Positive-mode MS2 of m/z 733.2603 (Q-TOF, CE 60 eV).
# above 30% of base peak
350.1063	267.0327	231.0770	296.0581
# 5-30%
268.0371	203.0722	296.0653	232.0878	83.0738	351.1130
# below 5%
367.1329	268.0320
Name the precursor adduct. [2M+H]+
Candidate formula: C17H22N2O5S
Proposed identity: ethyl 5-[(3-aminopiperidin-1-yl)sulfonyl]-3-methyl-1-benzofuran-2-carboxylate
Compound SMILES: CCOC(=O)c1oc2ccc(S(=O)(=O)N3CCCC(N)C3)cc2c1C
